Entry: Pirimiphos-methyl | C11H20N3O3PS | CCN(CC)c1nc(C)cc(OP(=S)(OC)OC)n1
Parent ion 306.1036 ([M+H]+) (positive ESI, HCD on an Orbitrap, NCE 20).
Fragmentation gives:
30-100%: 306.1042
5-30%: 164.1184
0-5%: 207.0897 278.0733
